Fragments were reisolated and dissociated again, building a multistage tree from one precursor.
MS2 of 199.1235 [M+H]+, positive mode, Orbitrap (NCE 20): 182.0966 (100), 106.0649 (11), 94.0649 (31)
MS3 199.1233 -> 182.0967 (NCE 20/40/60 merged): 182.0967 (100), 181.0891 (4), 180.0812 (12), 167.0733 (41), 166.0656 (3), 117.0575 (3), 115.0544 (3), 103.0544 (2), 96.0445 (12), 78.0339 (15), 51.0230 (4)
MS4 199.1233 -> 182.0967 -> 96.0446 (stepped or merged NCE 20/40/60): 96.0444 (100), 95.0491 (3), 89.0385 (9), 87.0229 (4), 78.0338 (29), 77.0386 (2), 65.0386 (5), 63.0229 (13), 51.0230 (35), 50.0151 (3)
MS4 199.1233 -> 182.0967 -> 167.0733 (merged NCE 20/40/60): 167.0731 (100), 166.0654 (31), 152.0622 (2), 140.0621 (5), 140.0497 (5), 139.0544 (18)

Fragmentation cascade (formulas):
C13H15N2+ -(H3N)-> C13H12N+ -(CH3)-> C12H9N+
1. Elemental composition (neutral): C13H14N2
2. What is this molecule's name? Lanicemine
3. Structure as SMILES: NC(Cc1ccccn1)c1ccccc1
